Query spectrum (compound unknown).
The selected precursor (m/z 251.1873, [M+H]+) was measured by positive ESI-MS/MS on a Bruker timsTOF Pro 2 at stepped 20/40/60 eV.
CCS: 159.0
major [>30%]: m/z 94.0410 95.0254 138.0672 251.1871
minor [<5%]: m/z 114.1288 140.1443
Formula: C13H22N4O
Functional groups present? amide; tertiary amine; piperidine; pyrazole
Canonical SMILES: CC1CC(C)CN(CCNC(=O)c2cc[nH]n2)C1
